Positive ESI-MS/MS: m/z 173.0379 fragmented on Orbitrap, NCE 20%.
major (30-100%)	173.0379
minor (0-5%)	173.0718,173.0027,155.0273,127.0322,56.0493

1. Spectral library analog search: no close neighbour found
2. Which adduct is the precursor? [M+H]+
3. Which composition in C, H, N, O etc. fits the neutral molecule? C6H8N2O2S
4. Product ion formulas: 155.0273 C6H7N2OS+
5. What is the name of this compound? 2-(ethylamino)-1,3-thiazole-4-carboxylic acid
6. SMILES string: CCNc1nc(C(=O)O)cs1
